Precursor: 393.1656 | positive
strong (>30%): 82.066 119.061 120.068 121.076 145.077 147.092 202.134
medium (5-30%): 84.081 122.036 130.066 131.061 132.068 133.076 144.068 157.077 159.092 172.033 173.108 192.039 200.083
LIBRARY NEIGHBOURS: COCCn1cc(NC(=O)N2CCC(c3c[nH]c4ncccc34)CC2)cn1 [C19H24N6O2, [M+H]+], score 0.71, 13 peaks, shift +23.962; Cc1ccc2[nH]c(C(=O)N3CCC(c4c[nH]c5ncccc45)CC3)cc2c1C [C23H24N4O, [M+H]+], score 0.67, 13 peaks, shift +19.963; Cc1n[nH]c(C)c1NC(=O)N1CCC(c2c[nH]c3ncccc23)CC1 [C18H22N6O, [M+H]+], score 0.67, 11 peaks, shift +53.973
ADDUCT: [M+H]+
NEUTRAL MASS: 392.1572
CANDIDATE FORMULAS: C19H30ClFO3S (-1.3 ppm), C16H28ClF3O5 (+1.5 ppm), C18H19F3N6O (+2.8 ppm), C19H33ClO2S2 (-7.0 ppm), C12H25ClN10OS (-9.9 ppm); 129 CHNOPSFCl formulas within 10 ppm
FORMULA: C18H19F3N6O
FRAGMENTS: 202.134 C12H16N3+; 192.039 C6H5F3N3O+; 172.033 C6H4F2N3O+; 159.092 C10H11N2+; 131.061 C8H7N2+; 122.036 C5H4N3O+; 119.061 C7H7N2+; 82.066 C5H8N+
SMILES: FC(F)(F)Cn1cc(NC(=O)N2CCC(c3c[nH]c4ncccc34)CC2)cn1
INSTRUMENT: Bruker timsTOF Pro 2
COLLISION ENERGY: 60 eV
CCS: 176.2
